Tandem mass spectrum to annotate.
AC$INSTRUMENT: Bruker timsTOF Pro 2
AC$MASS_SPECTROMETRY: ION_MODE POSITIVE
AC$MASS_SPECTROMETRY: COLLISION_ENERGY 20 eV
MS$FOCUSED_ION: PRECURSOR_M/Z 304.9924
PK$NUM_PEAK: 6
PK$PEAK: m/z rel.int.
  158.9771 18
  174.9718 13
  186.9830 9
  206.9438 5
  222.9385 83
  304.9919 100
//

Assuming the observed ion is [M+H]+, M is 304.9924 - 1.0073 = 303.9851 Da.
formula_candidates=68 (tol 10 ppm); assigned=C11H10Cl2N2O2S; error=+3.7 ppm; rdbe=7
Fragment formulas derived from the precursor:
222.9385 C7H5Cl2O2S+, loss of C4H6N2
206.9438 C7H5Cl2OS+, loss of C4H6N2O
Match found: C11H10Cl2N2O2S / Cc1c(Cl)ccc(S(=O)(=O)n2ccnc2C)c1Cl
